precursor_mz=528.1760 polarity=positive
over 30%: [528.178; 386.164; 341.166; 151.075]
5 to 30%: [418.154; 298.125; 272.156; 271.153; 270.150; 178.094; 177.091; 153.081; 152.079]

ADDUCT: [M]+
FORMULA: C29H26N3O7+
FRAGMENTS: 341.166 C23H21N2O+, 298.125 C21H16NO+
GROUPS: carboxylic acid; imide; aniline nitrogen; benzene ring
SMILES: CN(C)c1ccc2c(-c3ccc(C(=O)ON4C(=O)CCC4=O)cc3C(=O)O)c3ccc(=[N+](C)C)cc-3oc2c1
INSTRUMENT: Orbitrap ID-X
COLLISION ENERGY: NCE 20/45/60 merged
